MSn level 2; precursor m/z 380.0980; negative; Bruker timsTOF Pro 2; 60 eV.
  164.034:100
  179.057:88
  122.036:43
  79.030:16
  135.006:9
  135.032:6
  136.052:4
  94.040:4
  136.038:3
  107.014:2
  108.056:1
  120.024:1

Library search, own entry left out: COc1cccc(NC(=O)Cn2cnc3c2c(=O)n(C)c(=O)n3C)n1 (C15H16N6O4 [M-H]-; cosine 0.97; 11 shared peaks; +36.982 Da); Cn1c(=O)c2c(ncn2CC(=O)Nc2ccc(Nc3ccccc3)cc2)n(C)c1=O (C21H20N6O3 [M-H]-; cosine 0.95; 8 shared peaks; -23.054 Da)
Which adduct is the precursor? [M-H]-
Best-fit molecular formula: C16H14F3N5O3
Annotated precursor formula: C16H13F3N5O3-
Annotated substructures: amide; benzene ring; imidazole; pyrimidine; trifluoromethyl
Which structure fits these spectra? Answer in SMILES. Cn1c(=O)c2c(ncn2CC(=O)Nc2ccc(C(F)(F)F)cc2)n(C)c1=O
